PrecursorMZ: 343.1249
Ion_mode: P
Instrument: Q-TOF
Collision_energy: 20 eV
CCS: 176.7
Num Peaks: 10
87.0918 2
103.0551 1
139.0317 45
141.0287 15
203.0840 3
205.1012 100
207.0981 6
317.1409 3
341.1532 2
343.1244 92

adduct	[M+H]+
candidate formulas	C16H20ClF5 (+0.7 ppm), C16H23ClN2O2S (+2.2 ppm), C14H25ClFO4P (+3.9 ppm), C25H14N2 (+5.6 ppm), C9H17F3N8OS (-6.4 ppm); 78 CHNOPSFCl formulas within 10 ppm
formula	C16H23ClN2O2S
groups	sulfone; tertiary amine; benzene ring; piperazine; aryl chloride
name	3-{4-[1-(3-chlorophenyl)ethyl]piperazin-1-yl}-1lambda6-thiolane-1,1-dione
smiles	c1ccc(Cl)cc1C(C)N1CCN(C2CCS(=O)(=O)C2)CC1
